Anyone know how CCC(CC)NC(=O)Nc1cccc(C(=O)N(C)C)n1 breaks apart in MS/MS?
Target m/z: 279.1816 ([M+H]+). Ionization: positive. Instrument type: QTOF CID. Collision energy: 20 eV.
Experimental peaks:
- +++ (over 30%): 166.098
- ++ (5 to 30%): 93.045, 121.040, 192.077, 209.104, 279.182
